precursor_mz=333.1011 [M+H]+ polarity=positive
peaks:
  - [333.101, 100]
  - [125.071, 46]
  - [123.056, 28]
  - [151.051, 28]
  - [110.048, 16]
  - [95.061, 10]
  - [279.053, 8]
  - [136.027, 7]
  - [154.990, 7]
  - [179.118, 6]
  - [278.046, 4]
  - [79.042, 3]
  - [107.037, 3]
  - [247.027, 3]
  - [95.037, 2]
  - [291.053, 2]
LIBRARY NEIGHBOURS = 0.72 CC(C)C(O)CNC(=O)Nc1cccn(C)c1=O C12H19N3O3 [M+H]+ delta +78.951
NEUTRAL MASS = 332.0928
CANDIDATE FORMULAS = C12H20ClF3N2OS (+0.4 ppm), C17H17ClN2O3 (+3.2 ppm), C12H26Cl2N2S2 (+7.2 ppm), C21H17O2P (-8.4 ppm), C10H13F5N4O3 (+9.2 ppm); 82 CHNOPSFCl formulas within 10 ppm
FORMULA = C17H17ClN2O3
FRAGMENTS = 151.051 C7H7N2O2+; 125.071 C6H9N2O+; 123.056 C6H7N2O+; 110.048 C5H6N2O+; 95.061 C5H7N2+
SMILES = COc1ccncc1NC(=O)c1c(Cl)cccc1OCC1CC1
INSTRUMENT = Bruker timsTOF Pro 2
COLLISION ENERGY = 20/40/60 eV combined
CCS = 180.8
